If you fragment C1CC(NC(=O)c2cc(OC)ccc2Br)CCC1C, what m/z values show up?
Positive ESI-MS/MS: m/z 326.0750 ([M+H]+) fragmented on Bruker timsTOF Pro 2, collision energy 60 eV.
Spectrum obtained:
108.0579:100 C7H8O+
171.9527:82 C6H5BrO+
78.0467:59 C6H6+
135.0447:34 C8H7O2+
169.9371:21 C6H3BrO+
107.0504:15 C7H7O+
Collision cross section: 167.6
